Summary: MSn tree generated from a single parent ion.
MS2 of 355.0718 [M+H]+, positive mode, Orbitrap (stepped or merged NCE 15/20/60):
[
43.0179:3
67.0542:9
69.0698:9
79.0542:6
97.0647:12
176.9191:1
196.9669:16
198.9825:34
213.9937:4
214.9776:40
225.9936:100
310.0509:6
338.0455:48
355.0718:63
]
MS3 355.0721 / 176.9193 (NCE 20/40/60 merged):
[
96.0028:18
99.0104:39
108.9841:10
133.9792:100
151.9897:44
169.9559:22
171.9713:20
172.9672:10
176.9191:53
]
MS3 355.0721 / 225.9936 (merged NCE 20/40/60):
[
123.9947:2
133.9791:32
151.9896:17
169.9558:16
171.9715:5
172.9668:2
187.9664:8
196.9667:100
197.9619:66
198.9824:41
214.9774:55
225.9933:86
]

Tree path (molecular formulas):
C15H17Cl2N4O2+, minus C6H11NO2 gives C9H6Cl2N3+
1. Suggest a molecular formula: C15H16Cl2N4O2
2. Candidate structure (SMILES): n1cc(NCC2(C(N)=O)CCOCC2)nc2cc(Cl)c(Cl)cc12
3. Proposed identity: 4-{[(6,7-dichloroquinoxalin-2-yl)amino]methyl}oxane-4-carboxamide
